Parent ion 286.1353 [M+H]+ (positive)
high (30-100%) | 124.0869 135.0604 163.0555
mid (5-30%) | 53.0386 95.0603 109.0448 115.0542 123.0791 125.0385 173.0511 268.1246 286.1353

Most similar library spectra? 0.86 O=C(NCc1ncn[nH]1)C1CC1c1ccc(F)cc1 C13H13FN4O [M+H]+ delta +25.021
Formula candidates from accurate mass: C10H24ClN3O2S (+0.9 ppm), C16H16FN3O (+1.0 ppm), C9H24N3O3PS (+1.5 ppm); 9 CHNOPSFCl formulas within 5 ppm
Composition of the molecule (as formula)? C16H16FN3O
Fragment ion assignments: 163.0555 C10H8FO+; 135.0604 C9H8F+; 124.0869 C6H10N3+
Key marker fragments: 109.0448 = fluorobenzyl
Any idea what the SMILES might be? c1nc(C)cc(CNC(=O)C2CC2c2ccc(F)cc2)n1
Which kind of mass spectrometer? Orbitrap ID-X, MSn scans merged into one pseudo-MS2
Which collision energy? stepped or merged NCE 20/30/40/60
